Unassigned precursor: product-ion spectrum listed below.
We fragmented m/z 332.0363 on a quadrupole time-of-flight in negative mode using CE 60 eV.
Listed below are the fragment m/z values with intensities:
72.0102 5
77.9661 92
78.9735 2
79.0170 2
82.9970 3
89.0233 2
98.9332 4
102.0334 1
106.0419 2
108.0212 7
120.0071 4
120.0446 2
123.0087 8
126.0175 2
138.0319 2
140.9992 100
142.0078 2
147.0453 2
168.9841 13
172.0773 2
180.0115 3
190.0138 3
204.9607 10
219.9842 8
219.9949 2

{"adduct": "[M-H]-", "formula": "C13H16ClNO5S", "smiles": "C=C(C)CC(NS(=O)(=O)c1ccc(OC)cc1Cl)C(=O)O", "name": "2-(2-chloro-4-methoxybenzenesulfonamido)-4-methylpent-4-enoic acid"}
